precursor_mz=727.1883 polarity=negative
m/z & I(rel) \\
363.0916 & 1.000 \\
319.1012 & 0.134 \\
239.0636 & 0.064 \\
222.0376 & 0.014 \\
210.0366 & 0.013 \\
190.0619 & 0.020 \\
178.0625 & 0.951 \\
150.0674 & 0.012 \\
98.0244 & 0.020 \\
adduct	[2M-H]-
neutral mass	364.0983
formula	C16H14F2N4O4
smiles	O=C(O)Cn1ccc(NC(=O)C2CC(=O)N(c3ccc(F)cc3F)C2)n1
instrument	Bruker timsTOF Pro 2
collision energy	40 eV
ccs	255.7
